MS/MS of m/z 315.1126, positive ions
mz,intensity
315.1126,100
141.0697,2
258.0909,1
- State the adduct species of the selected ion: [M+H]+
- Give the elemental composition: C20H14N2O2
- What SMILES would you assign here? O=C(Cn1cnc2ccccc2c1=O)c1ccc2ccccc2c1
- Which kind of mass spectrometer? Orbitrap ID-X
- Collision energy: 20% (normalized)
